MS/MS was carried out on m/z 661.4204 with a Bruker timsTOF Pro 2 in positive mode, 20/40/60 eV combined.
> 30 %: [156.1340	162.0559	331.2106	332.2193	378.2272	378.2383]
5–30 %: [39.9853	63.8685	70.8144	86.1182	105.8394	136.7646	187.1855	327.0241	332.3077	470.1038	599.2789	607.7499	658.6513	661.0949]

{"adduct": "[2M+H]+", "neutral_mass": "330.2056", "formula": "C18H26N4O2", "fragments": "162.0559 C9H8NO2+", "rdbe": "8", "smiles": "CCCn1c(C)nnc1CNC(CC)c1ccc2c(c1)OCCO2"}
